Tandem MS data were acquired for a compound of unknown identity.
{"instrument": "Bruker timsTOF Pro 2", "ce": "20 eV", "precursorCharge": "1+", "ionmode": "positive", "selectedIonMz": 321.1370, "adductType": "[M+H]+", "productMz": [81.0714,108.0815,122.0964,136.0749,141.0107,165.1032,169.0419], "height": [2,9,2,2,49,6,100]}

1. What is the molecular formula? C17H21ClN2O2
2. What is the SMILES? CCOc1ccc(CNC(=O)C2(C#N)CCCCC2)cc1Cl
